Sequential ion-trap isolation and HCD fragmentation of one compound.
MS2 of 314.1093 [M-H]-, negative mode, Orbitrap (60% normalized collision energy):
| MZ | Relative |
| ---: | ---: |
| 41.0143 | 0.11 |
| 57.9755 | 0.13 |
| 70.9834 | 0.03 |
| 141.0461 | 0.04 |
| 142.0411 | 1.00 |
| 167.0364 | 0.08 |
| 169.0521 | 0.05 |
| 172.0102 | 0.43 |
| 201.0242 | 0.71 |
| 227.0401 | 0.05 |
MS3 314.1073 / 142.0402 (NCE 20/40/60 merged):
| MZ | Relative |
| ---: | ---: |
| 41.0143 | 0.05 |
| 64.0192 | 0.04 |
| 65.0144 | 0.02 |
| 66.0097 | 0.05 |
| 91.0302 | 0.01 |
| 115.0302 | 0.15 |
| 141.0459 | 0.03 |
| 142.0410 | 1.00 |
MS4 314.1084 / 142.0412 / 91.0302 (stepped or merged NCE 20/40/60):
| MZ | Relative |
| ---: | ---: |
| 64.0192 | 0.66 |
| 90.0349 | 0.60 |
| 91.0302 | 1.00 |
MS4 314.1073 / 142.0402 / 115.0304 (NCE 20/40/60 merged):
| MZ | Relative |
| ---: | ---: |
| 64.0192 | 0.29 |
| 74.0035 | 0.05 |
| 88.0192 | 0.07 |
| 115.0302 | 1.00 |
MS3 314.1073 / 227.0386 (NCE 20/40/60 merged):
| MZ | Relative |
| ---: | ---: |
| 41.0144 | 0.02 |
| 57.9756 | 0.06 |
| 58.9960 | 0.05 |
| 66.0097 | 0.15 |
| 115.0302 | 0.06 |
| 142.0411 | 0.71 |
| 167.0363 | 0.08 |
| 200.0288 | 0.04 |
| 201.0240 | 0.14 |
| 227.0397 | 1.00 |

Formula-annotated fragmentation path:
C15H16N5OS-, minus C4H9NO gives C11H7N4S-
Formula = C15H17N5OS
Smiles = c12ccccc1c1nnc(SCCN3CCOCC3)nc1[nH]2
Name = 3-[(2-morpholin-4-ylethyl)thio]-5H-[1,2,4]triazino[5,6-b]indole
